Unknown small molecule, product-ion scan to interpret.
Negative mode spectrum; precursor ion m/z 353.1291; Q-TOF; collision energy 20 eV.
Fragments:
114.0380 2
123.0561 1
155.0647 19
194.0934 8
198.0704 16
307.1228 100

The [M+HCOO]- assignment implies a neutral mass of 353.1291 - 44.9982 = 308.1309 Da.
Accurate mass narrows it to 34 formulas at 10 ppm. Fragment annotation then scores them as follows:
C12H14F2N8 -0.2 ppm, 100%
C14H20N4O2S +0.6 ppm, 100%
C9H21ClN8S +3.4 ppm, 100%
C10H16N10S +9.4 ppm, 100%
Fragment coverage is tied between C14H20N4O2S and C12H14F2N8; the assignment is C14H20N4O2S (+0.6 ppm, RDBE 7).
Fragment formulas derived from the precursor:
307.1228 C14H19N4O2S-, loss of formic acid from the adduct (CH2O2)
198.0704 C8H12N3OS-, loss of C7H9NO3
194.0934 C9H12N3O2-, loss of C6H9NO2S
155.0647 C7H11N2S-, loss of C8H10N2O4
Bond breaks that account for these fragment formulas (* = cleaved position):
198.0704 *NC(=O)NC(C)c1sc(C)nc1C
194.0934 *C(C)NC(=O)NCc1c(C)noc1C
155.0647 *NC(C)c1sc(C)nc1C
On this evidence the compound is 3-[(3,5-dimethyl-1,2-oxazol-4-yl)methyl]-1-[1-(2,4-dimethyl-1,3-thiazol-5-yl)ethyl]urea (C14H20N4O2S), SMILES Cc1nc(C)c(C(C)NC(=O)NCc2c(C)noc2C)s1.
